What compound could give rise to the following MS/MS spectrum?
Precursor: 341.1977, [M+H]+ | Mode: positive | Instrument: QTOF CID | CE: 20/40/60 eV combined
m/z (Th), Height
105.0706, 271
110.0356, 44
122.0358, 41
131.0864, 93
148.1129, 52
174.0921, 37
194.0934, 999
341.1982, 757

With [M+H]+ as the ion type, we get M = 341.1977 - 1.0073 = 340.1904.
Mass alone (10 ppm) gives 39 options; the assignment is C19H24N4O2, error +1.5 ppm, RDBE 10.
Major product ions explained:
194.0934 C9H12N3O2+, loss of C10H13N
174.0921 C11H12NO+, loss of C8H13N3O
148.1129 C10H14N+, loss of C9H11N3O2
131.0864 C10H11+, loss of C9H14N4O2
122.0358 C5H4N3O+, loss of C14H21NO
110.0356 C4H4N3O+, loss of C15H21NO
105.0706 C8H9+, loss of C11H16N4O2
Bond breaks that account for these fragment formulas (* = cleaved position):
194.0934 *C(=O)Nc1ccnn1CC1CCOC1
174.0921 *C(=O)N1CCCc2ccccc2C1
148.1129 *N1CCCc2ccccc2C1
131.0864 *CCCc1ccccc1C*
The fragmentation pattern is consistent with O=C(Nc1ccnn1CC1CCOC1)N1CCCc2ccccc2C1, formula C19H24N4O2.
